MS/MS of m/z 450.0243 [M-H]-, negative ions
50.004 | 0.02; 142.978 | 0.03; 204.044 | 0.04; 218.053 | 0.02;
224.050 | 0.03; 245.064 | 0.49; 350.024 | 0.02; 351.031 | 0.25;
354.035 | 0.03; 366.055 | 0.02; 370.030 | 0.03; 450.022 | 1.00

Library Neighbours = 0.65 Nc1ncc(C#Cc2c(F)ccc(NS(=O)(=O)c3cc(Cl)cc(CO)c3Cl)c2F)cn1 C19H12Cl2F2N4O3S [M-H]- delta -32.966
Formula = C18H12ClF2N5O3S
Class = Pyridinesulfonamides
Name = GCN2iB
Smiles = COc1ncc(Cl)cc1S(=O)(=O)Nc1ccc(F)c(C#Cc2cnc(N)nc2)c1F
Instrument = Orbitrap ID-X, MSn scans merged into one pseudo-MS2
Collision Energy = NCE 20/40/45/60 merged
